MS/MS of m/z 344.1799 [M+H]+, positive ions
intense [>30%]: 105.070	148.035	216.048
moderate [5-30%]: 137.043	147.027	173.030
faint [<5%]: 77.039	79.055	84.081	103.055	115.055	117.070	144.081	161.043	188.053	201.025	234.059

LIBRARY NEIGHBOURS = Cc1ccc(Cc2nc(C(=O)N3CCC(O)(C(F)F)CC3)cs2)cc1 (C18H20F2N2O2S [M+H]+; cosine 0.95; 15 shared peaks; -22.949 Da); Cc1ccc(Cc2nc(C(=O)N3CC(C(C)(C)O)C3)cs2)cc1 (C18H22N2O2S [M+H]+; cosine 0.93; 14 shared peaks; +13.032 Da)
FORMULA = C19H25N3OS
PRECURSOR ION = C19H26N3OS+
FRAGMENTS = 216.048 C12H10NOS+, 173.030 C10H7NS+, 105.070 C8H9+, 103.055 C8H7+, 79.055 C6H7+
DIAGNOSTIC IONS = 77.039 = phenyl
SMILES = Cc1ccc(Cc2nc(C(=O)N3CCCC(N(C)C)C3)cs2)cc1
NAME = N,N-dimethyl-1-{2-[(4-methylphenyl)methyl]-1,3-thiazole-4-carbonyl}piperidin-3-amine
INSTRUMENT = Bruker timsTOF Pro 2
COLLISION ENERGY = 60 eV
CCS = 181.1
